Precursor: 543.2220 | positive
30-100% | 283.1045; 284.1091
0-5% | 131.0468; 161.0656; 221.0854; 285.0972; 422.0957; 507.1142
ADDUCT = [2M+Na]+
NEUTRAL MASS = 260.1161
FORMULA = C14H16N2O3
PRECURSOR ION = C28H32N4NaO6+
FRAGMENTS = 283.1045 C14H16N2NaO3+
SMILES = o1c(CNC(=O)C2CC(O)CN2)cc2ccccc12
INSTRUMENT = Bruker timsTOF Pro 2
COLLISION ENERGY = stepped 20/40/60 eV
CCS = 217.8
